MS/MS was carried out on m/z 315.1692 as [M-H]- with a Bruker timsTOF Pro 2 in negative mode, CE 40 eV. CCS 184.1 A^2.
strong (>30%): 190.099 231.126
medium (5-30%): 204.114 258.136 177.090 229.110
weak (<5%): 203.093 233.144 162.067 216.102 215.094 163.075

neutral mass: 316.1760
formula: C14H20N8O
precursor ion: C14H19N8O-
fragments: 231.126 C12H15N4O-; 204.114 C11H14N3O-; 190.099 C10H12N3O-
groups: pyrrolidine, pyrimidine
smiles: Cn1nnnc1N1CCC(c2cc(O)nc(N3CCCC3)n2)C1
name: 6-[1-(1-methyl-1H-1,2,3,4-tetrazol-5-yl)pyrrolidin-3-yl]-2-(pyrrolidin-1-yl)pyrimidin-4-ol
